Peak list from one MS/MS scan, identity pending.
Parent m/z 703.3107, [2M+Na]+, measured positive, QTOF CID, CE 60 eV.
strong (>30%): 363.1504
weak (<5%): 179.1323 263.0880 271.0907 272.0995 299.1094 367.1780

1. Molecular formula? C20H24N2OS
2. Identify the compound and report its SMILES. NC(Cc1ccccc1)C(=O)N1CCC(CSc2ccccc2)C1
